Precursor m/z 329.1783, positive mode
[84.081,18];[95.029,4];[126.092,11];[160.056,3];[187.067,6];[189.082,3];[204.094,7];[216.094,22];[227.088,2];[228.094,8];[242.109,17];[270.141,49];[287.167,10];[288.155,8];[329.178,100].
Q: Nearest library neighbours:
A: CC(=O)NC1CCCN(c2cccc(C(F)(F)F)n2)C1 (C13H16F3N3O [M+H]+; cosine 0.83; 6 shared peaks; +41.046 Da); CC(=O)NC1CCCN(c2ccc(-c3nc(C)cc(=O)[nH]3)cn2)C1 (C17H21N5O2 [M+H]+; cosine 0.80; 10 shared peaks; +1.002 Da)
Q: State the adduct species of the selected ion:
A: [M+H]+
Q: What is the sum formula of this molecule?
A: C18H21FN4O
Q: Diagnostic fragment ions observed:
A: 84.081 = tetrahydropyridinium (piperidine type)
Q: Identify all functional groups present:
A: amide; benzene ring; piperidine; aryl fluoride
Q: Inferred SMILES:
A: CC(=O)NC1CCCN(c2nnc(-c3cccc(F)c3)cc2C)C1
Q: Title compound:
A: N-{1-[6-(3-fluorophenyl)-4-methylpyridazin-3-yl]piperidin-3-yl}acetamide
Q: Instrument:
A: Bruker timsTOF Pro 2
Q: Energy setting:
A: 20/40/60 eV combined
Q: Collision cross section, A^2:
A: 179.8
